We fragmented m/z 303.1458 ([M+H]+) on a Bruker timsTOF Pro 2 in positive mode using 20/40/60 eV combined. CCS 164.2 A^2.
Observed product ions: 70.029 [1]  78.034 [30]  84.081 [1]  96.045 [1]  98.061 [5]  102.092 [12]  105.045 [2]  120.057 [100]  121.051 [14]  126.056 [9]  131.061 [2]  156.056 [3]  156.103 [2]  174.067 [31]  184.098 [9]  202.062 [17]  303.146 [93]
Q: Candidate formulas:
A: C15H18N4O3 (+2.1 ppm), C12H22ClF3N2O (+4.1 ppm), C10H19ClN8O (+4.9 ppm), C8H23FN6OS2 (+8.8 ppm), C12H22N4O3S (-9.1 ppm); 33 CHNOPSFCl formulas within 10 ppm
Q: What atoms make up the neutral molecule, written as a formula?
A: C15H18N4O3
Q: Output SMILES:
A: CC1COCCN1C(=O)CCc1nc(-c2ccccn2)no1
